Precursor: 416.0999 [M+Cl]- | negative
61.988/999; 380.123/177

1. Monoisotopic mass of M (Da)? 381.1300
2. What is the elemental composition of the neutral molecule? C18H18F3N3O3
3. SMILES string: C(=O)(NCc1ccc(OC(F)(F)F)cc1)c1cncc(N2CCOCC2)c1
4. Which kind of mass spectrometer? Orbitrap ID-X
5. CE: NCE 20%
